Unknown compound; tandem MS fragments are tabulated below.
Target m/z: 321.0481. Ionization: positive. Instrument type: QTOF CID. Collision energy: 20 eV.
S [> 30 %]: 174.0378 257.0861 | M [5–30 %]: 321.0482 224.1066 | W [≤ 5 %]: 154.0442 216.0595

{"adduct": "[M+H]+", "formula": "C13H12N4O2S2", "smiles": "Cn1cnnc1S(=O)(=O)Cc1csc(-c2ccccc2)n1"}
